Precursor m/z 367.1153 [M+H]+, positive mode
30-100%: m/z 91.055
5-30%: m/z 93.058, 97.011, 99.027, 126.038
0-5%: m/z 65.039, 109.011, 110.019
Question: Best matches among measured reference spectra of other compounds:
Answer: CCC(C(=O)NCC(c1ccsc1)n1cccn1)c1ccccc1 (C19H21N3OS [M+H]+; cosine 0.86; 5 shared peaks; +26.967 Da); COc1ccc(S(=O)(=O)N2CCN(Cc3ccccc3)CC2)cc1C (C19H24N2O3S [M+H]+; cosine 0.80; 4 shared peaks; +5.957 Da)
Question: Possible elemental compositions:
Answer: C17H22N2O3S2 (+2.3 ppm), C22H19FO2S (-2.6 ppm), C22H16F2O3 (+3.5 ppm), C22H14N4O2 (-10.0 ppm); 128 CHNOPSFCl formulas within 10 ppm
Question: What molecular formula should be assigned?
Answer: C17H22N2O3S2
Question: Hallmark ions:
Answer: 91.055 = benzyl/tropylium
Question: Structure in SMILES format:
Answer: CCCC(C(=O)NCCc1ccc(S(N)(=O)=O)s1)c1ccccc1
Question: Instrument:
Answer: Bruker timsTOF Pro 2
Question: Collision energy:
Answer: 60 eV
Question: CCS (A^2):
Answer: 181.9
